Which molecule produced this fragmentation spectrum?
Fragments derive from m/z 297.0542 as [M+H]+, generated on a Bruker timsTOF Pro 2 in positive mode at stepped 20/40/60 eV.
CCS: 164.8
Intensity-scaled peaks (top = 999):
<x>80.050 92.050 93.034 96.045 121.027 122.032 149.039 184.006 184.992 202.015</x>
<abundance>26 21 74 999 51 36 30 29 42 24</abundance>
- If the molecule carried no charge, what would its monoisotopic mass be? 296.0467
- Fragment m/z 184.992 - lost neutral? C5H8N2O
- What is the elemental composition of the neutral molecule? C12H12N2O5S
- Number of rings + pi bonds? 8
- SMILES: CC(NS(=O)(=O)c1ccc(C(=O)O)cc1)c1ccon1
- Compound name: 4-{[1-(1,2-oxazol-3-yl)ethyl]sulfamoyl}benzoic acid
